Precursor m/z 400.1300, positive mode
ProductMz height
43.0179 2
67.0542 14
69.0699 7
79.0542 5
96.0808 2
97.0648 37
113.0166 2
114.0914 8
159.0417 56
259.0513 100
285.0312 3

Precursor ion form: [M+H]+. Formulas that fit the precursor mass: C18H20F3N3O2S (-0.3 ppm), C12H20ClF2N7O4 (-1.5 ppm), C13H23F5NO5P (-1.7 ppm), C21H22NO5P (-2.1 ppm), C12H23Cl2F4N5O (+2.9 ppm); 74 CHNOPSFCl formulas within 5 ppm. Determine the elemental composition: C18H20F3N3O2S. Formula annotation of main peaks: 259.0513 C11H10F3N2S+; 159.0417 C8H6F3+; 114.0914 C6H12NO+; 97.0648 C6H9O+; 67.0542 C5H7+. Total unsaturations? 9. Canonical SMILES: NC(C(=O)Nc1ncc(Cc2ccc(C(F)(F)F)cc2)s1)C1CCOCC1. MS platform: Orbitrap ID-X. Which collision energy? NCE 60%.
